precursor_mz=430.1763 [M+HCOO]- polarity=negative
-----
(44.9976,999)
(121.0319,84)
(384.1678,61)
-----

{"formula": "C16H27N5O4S", "groups": "amide; sulfonamide; morpholine; pyrimidine", "smiles": "n1c(N2CCOCC2)ccnc1CNC(=O)CN(C)S(=O)(=O)CCCC", "instrument": "Orbitrap ID-X", "collision_energy": "NCE 20"}
